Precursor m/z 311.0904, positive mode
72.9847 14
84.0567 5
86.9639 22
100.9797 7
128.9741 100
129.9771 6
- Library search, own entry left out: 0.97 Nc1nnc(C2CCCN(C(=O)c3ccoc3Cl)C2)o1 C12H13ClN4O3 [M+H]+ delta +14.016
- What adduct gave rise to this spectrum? [M+H]+
- Monoisotopic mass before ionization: 310.0833
- Predicted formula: C13H15ClN4O3
- Tentative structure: COC1CC(c2nncn2C)N(C(=O)c2ccoc2Cl)C1
- MS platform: Bruker timsTOF Pro 2
- Which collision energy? 60 eV
- CCS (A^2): 166.3
